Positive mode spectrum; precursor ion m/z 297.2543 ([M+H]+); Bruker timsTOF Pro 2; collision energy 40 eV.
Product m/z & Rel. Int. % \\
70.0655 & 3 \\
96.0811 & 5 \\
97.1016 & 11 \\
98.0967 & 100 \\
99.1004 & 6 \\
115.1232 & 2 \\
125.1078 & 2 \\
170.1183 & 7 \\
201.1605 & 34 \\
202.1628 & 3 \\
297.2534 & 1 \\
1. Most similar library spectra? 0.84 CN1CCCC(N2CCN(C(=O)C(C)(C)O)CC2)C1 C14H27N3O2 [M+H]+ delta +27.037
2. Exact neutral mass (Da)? 296.2464
3. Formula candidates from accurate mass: C17H32N2O2 (+2.2 ppm), C10H29FN8O (+7.4 ppm)
4. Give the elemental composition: C17H32N2O2
5. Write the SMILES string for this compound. CCC(OC1CCCC(C)C1)C(=O)NC1CCN(C)CC1
